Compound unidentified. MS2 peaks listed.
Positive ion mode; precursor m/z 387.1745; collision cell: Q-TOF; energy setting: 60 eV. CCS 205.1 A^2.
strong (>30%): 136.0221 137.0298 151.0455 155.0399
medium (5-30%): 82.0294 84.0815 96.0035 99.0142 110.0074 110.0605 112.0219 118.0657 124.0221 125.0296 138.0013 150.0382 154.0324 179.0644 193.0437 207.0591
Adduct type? [M+H]+
MolecularFormula: C21H26N2O3S
Propose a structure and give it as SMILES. Cc1ccc(C)c(OC2CCN(C(=O)c3cnc(C4CCCO4)s3)CC2)c1
